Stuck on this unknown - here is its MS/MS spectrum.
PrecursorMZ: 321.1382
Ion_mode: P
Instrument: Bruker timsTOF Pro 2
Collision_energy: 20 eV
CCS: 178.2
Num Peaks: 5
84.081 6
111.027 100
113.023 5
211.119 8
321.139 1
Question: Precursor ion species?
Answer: [M+H]+
Question: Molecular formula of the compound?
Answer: C15H20N4O2S
Question: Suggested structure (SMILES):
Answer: COC(=O)c1cn(C2CCN(Cc3ccc(C)s3)CC2)nn1
